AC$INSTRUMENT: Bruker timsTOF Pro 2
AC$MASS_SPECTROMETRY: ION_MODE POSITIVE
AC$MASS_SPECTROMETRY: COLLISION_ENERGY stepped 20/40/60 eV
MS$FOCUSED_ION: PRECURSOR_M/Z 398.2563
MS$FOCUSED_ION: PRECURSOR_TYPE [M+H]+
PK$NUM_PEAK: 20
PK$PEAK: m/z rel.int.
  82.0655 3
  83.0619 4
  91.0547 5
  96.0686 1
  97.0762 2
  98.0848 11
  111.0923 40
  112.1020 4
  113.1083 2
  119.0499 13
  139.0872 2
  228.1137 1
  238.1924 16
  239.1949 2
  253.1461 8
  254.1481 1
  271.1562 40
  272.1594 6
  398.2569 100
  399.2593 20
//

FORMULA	C22H31N5O2
SMILES	Cc1ccccc1-c1nc(CN2CCN(CC(=O)N3CCCCC3C)CC2)no1
NAME	2-(4-{[5-(2-methylphenyl)-1,2,4-oxadiazol-3-yl]methyl}piperazin-1-yl)-1-(2-methylpiperidin-1-yl)ethan-1-one
